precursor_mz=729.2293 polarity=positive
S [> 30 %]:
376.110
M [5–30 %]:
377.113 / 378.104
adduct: [2M+Na]+
formula: C19H19N3O2S
instrument: Bruker timsTOF Pro 2
collision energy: 20 eV
ccs: 250.2
